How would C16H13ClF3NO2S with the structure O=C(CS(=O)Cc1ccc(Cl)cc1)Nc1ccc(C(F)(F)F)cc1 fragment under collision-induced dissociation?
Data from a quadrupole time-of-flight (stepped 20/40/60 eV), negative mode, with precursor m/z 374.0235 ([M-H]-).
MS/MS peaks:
strong (>30%): 160.0378 [C7H5F3N-]
medium (5-30%): 168.9883 [C8H6ClS-] 202.0484 [C9H7F3NO-]
weak (<5%): 249.0083 324.0420
CCS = 182.7
